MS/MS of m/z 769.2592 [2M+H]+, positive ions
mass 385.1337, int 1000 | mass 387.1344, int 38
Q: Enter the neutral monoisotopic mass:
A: 384.1256
Q: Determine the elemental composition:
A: C19H20N4O3S
Q: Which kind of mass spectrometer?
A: Bruker timsTOF Pro 2
Q: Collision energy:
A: 40 eV
Q: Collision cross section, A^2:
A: 251.1
